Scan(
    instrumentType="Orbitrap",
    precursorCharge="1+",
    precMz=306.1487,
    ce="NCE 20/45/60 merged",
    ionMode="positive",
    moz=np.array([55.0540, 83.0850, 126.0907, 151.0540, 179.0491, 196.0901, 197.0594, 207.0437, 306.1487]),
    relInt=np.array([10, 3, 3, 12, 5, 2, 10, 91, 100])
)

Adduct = [M+H]+
Neutral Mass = 305.1416
Precursor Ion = C20H20NO2+
Formula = C20H19NO2
Rdbe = 12
Smiles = CC1CCN(C(=O)c2ccc3c(c2)C(=O)c2ccccc2-3)CC1
Name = 2-(4-Methyl-piperidine-1-carbonyl)-fluoren-9-one
